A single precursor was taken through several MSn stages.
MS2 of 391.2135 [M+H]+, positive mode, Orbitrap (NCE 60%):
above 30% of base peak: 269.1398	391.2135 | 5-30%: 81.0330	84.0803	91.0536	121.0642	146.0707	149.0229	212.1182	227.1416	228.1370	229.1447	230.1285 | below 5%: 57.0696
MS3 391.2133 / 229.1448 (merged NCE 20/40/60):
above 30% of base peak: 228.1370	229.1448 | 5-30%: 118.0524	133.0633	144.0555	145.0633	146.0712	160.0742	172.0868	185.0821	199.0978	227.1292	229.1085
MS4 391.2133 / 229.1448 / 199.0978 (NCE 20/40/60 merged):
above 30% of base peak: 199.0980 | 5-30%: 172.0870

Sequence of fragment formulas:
C23H27N4O2+, minus C10H10O2 gives C13H17N4+, minus C2H6 gives C11H11N4+
Formula: C23H26N4O2
Smiles: c1(NC(=O)CCc2ccc(OC)cc2)ccc2ncnc(N3CCCCC3)c2c1
Name: 3-(4-METHOXYPHENYL)-N-[4-(PIPERIDIN-1-YL)QUINAZOLIN-6-YL]PROPANAMIDE
